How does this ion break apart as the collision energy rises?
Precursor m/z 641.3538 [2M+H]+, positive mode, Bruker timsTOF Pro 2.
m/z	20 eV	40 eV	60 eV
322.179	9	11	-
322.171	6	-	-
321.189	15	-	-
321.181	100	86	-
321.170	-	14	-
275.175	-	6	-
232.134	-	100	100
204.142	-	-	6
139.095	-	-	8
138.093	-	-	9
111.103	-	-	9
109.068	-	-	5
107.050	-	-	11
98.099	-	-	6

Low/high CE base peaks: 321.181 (C17H25N2O4+) / 232.134 (C14H18NO2+).
1. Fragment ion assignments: 321.181 C17H25N2O4+, 232.134 C14H18NO2+, 107.050 C7H7O+
2. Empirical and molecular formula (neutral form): C17H24N2O4
3. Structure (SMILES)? CN(CC(=O)O)C1CCCN(C(=O)COc2ccccc2)CC1
